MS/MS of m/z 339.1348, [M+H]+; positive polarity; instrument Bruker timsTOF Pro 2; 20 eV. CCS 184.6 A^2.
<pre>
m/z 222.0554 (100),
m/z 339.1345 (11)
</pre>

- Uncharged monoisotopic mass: 338.1267
- Formulas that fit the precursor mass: C9H22ClF3N6S (+2.4 ppm), C19H18N2O4 (+2.6 ppm), C15H22F3O3P (+4.9 ppm), C15H24ClFO5 (-6.2 ppm); 70 CHNOPSFCl formulas within 10 ppm
- Best-fit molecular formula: C19H18N2O4
- Compute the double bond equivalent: 12
- Elucidated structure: C1COCC(CNC(=O)c2ccc3noc(-c4ccccc4)c3c2)O1
